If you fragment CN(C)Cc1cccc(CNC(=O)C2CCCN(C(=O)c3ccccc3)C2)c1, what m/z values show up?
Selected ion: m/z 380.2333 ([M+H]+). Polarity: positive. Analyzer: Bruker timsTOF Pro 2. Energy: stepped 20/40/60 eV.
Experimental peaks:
INTENSE (>30%): 380.235 [C23H30N3O2+]
MODERATE (5-30%): 105.034 [C7H5O+], 209.097, 181.102, 207.082, 224.108, 166.079, 105.071 [C8H9+], 335.177 [C21H23N2O2+]
FAINT (<5%): 165.071, 179.087
CCS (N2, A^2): 185.2
